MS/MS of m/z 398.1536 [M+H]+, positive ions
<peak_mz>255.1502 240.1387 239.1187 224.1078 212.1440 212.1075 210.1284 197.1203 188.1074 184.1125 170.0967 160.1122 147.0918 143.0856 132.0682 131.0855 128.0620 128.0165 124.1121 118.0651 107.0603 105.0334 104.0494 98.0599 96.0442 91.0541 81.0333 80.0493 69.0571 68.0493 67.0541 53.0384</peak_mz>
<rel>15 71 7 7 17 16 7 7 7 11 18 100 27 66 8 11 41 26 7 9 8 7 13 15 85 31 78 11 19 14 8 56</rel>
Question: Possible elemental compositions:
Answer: C15H28ClF4NO2S (-0.5 ppm), C21H23N3O3S (+0.8 ppm), C14H29ClN5O2PS (-1.2 ppm), C13H27F3NO7P (-3.5 ppm), C15H25F2N3O5S (-5.0 ppm); 61 CHNOPSFCl formulas within 5 ppm
Question: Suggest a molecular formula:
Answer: C21H23N3O3S
Question: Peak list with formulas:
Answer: 240.1387 C16H18NO+; 212.1440 C15H18N+; 212.1075 C14H14NO+; 170.0967 C12H12N+; 160.1122 C11H14N+; 147.0918 C9H11N2+; 69.0571 C4H7N+; 53.0384 C4H5+
Question: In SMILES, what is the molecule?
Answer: CC(C)c1oc(C2CCCN2S(=O)(=O)c2ccccn2)nc1-c1ccccc1
Question: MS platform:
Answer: Orbitrap ID-X
Question: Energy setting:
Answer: NCE 60%
